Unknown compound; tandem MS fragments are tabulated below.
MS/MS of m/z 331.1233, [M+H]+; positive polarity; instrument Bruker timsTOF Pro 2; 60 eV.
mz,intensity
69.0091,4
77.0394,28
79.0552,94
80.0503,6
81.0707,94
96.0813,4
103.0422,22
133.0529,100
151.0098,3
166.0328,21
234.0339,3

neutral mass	330.1150
diagnostic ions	77.0394 = phenyl
formula	C16H18N4O2S
smiles	COc1cccc(-c2nsc(NC(=O)N3CCC=C(C)C3)n2)c1
